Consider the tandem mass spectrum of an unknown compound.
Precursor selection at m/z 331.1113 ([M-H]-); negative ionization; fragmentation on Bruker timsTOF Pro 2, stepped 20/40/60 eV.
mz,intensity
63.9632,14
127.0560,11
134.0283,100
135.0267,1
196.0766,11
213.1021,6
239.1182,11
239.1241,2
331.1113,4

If [M-H]- is correct, the neutral compound is 331.1113 + 1.0073 = 332.1186 Da.
Of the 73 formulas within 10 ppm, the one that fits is C17H20N2O3S (-2.7 ppm, RDBE 9).
MS2 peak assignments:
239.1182 C15H15N2O-, loss of C2H4O2S
196.0766 C13H10NO-, loss of C4H9NO2S
134.0283 C4H8NO2S-, loss of C13H11NO
127.0560 C10H7-, loss of C7H12N2O3S
63.9632 O2S-, loss of C17H19N2O
Interpreted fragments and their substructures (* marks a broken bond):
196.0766 *C(=O)NC(C)c1cccc2ccccc12
134.0283 *N1CCS(=O)(=O)CC1
127.0560 *c1cccc2ccccc12
The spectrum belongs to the C17H20N2O3S compound CC(NC(=O)N1CCS(=O)(=O)CC1)c1cccc2ccccc12.
